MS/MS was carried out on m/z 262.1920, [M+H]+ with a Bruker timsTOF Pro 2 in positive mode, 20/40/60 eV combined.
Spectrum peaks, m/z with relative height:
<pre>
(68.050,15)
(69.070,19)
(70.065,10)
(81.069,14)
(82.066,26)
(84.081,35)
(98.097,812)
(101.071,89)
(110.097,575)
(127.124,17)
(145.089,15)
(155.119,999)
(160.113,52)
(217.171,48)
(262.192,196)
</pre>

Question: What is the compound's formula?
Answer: C15H23N3O
Question: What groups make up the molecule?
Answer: amide, tertiary amine, aniline nitrogen, benzene ring, piperidine
Question: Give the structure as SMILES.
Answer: Cc1ccccc1NC1CCN(C(C)C(N)=O)CC1
